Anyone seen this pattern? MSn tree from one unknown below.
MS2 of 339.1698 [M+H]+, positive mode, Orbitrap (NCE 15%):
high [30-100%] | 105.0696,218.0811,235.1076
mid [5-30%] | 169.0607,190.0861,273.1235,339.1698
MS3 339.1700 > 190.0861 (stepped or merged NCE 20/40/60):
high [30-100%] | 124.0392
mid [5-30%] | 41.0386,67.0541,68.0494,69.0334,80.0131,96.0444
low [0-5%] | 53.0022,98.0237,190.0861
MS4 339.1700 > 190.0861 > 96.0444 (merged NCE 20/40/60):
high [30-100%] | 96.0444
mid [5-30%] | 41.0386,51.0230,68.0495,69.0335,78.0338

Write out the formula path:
C20H23N2O3+ -(C9H11NO)-> C11H12NO2+ -(C6H6O)-> C5H6NO+
formula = C20H22N2O3
smiles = C12C(=O)N(C(C)C(=O)NC(C)c3ccccc3)C(=O)C1C1C=CC2C1
